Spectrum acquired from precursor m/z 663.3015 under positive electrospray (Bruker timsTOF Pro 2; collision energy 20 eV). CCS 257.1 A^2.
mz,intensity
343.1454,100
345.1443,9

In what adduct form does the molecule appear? [2M+Na]+. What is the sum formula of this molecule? C17H24N2O2S.
